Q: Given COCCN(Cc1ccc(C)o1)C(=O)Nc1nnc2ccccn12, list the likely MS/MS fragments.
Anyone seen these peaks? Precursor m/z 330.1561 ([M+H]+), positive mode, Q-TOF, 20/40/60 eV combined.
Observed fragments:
strong (>30%): 95.0495 161.0463
medium (5-30%): 93.0450 135.0669 236.1148 330.1566
weak (<5%): 76.0760 170.1182
